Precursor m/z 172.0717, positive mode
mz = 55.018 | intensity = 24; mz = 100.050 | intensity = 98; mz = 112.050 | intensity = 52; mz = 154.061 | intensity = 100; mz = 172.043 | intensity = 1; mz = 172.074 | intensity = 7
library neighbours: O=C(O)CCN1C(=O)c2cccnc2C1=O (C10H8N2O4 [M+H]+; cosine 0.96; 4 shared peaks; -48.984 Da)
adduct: [M+H]+
neutral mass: 171.0644
formula: C6H9N3O3
neutral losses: H2O (water) to 154.061; C2H4O2 (acetic acid) to 112.050
smiles: Cn1cnn(CCC(=O)O)c1=O
instrument: Orbitrap ID-X
collision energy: 20% (normalized)
